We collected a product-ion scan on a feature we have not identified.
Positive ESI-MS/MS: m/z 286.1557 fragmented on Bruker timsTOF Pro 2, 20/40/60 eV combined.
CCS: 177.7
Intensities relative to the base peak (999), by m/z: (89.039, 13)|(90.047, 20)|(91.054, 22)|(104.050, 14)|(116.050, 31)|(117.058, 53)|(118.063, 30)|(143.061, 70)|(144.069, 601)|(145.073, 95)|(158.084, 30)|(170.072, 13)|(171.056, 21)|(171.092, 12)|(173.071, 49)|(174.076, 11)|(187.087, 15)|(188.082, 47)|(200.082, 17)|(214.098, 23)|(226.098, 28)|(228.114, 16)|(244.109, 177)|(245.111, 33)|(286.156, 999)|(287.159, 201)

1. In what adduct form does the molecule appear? [M+H]+
2. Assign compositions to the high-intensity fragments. 244.109 C13H14N3O2+; 144.069 C9H8N2+; 143.061 C9H7N2+
3. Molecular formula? C16H19N3O2
4. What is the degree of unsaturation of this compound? 9
5. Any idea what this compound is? 4-[4-(1H-imidazol-1-yl)benzoyl]-3,5-dimethylmorpholine
6. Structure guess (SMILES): CC1COCC(C)N1C(=O)c1ccc(-n2ccnc2)cc1
